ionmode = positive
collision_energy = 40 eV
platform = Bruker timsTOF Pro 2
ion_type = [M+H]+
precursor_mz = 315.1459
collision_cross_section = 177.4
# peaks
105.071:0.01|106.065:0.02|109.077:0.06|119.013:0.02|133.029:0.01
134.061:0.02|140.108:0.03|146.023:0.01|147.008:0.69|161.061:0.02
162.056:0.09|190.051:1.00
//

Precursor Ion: C16H19N4O3+
Formula: C16H18N4O3
Rdbe: 10
Smiles: c1cc2c(cc1C(=O)NCCc1ccn(C)n1)C(=O)NCCO2
